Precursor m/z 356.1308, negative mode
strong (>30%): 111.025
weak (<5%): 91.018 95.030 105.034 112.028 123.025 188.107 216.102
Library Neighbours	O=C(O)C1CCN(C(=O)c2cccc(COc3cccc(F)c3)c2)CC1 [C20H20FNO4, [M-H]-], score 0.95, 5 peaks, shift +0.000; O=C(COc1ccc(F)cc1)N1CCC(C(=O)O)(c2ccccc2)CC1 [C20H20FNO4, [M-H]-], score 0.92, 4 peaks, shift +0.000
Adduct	[M-H]-
Neutral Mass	357.1376
Formula	C20H20FNO4
Fragments	111.025 C6H4FO-; 95.030 C6H4F-; 91.018 C6H3O-
Smiles	c1cc(COc2cccc(F)c2)cc(C(=O)N2CCCCC2C(=O)O)c1
Instrument	Bruker timsTOF Pro 2
Collision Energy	40 eV
Ccs	182.1
